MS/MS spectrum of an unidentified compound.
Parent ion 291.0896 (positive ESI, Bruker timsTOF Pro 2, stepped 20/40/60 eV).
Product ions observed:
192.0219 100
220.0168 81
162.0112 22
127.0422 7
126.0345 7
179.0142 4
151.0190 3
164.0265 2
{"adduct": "[M+H]+", "neutral_mass": "290.0822", "precursor_ion": "C15H16ClN2O2+", "fragments": "220.0168 C11H7ClNO2+; 192.0219 C10H7ClNO+; 162.0112 C9H5ClN+; 127.0422 C9H5N+; 126.0345 C9H4N+", "neutral_losses": "C4H9N (pyrrolidine) to 220.0168", "formula": "C15H15ClN2O2", "rdbe": "9", "groups": "amide; benzene ring; pyridine; pyrrolidine; aryl chloride", "smiles": "O=C(COc1ccc(Cl)c2cccnc12)N1CCCC1"}
